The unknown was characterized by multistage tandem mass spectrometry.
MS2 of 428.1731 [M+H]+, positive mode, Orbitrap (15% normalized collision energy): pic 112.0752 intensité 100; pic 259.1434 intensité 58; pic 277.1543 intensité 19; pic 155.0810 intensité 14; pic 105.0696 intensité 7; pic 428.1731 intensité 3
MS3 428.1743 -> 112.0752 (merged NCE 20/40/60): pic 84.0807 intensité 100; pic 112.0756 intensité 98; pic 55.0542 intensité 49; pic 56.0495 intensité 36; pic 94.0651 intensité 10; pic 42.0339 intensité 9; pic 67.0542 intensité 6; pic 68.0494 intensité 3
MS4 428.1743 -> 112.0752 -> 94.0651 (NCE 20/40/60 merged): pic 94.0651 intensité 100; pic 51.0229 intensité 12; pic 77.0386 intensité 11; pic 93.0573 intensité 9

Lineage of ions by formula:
C23H27ClN3O3+ -(C17H17ClN2O2)-> C6H10NO+ -(H2O)-> C6H8N+
Molecular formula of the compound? C23H26ClN3O3
Resolved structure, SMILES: CC(NC(=O)C1CCN(C(=O)N2CCOc3ccc(Cl)cc32)CC1)c1ccccc1
Compound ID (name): 1-(6-CHLORO-3,4-DIHYDRO-2H-1,4-BENZOXAZINE-4-CARBONYL)-N-(1-PHENYLETHYL)PIPERIDINE-4-CARBOXAMIDE
